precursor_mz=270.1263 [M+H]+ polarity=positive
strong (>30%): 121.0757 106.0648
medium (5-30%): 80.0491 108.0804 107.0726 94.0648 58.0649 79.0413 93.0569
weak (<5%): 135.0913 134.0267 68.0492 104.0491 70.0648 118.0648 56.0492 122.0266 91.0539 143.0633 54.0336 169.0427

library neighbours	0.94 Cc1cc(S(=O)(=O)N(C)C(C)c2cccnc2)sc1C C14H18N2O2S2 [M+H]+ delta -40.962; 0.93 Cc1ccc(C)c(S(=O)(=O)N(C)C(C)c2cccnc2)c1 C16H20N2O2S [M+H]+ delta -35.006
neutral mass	269.1198
formula	C12H19N3O2S
fragments	121.0757 C7H9N2+; 108.0804 C7H10N+; 107.0726 C7H9N+; 106.0648 C7H8N+; 94.0648 C6H8N+; 80.0491 C5H6N+; 79.0413 C5H5N+; 58.0649 C3H8N+
groups	sulfonamide; pyridine; pyrrolidine
smiles	CC(c1cccnc1)N(C)S(=O)(=O)N1CCCC1
name	N-methyl-N-[1-(pyridin-3-yl)ethyl]pyrrolidine-1-sulfonamide
instrument	Orbitrap ID-X
collision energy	NCE 60%
